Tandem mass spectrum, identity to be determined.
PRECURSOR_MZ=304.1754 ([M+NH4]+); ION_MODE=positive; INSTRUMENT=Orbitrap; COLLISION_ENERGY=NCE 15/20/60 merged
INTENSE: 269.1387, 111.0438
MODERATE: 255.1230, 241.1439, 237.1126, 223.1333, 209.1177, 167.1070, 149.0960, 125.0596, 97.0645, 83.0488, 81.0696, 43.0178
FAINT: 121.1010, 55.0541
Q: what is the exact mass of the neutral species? 286.1416. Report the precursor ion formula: C14H26NO6+. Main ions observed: 269.1387 C14H21O5+, 223.1333 C13H19O3+, 111.0438 C6H7O2+. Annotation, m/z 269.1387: C14H21O5+. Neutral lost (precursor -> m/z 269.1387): H5NO. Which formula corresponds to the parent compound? C14H22O6. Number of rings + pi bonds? 4. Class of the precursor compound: Fatty alcohols. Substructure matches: ester, lactone, ketone, alcohol, methoxy. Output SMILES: C(C)C(C)(C(=O)CC1C(=O)OC(C)(O)C1C)C(=O)OC. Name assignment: methyl 2-ethyl-4-[(3R,4R,5S)-5-hydroxy-4,5-dimethyl-2-oxooxolan-3-yl]-2-methyl-3-oxobutanoate.
